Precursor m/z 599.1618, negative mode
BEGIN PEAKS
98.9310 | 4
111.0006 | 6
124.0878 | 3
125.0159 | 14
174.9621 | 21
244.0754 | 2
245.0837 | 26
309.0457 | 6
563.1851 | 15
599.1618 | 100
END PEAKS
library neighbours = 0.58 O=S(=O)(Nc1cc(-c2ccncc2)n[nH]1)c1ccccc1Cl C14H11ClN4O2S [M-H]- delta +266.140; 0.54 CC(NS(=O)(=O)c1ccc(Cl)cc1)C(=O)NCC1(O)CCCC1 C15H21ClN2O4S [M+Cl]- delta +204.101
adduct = [M-H]-
neutral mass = 600.1710
formula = C31H29ClN6O3S
neutral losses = ClH (hydrogen chloride) to 563.1851
class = Pyrimidines and pyrimidine derivatives
smiles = Cc1ccc2c(NS(=O)(=O)c3ccccc3Cl)cccc2c1Oc1ncccc1-c1ccnc(NC2CCCNC2)n1
name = Kira8
instrument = Orbitrap ID-X, MSn scans merged into one pseudo-MS2
collision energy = NCE 20/40/45/60 merged
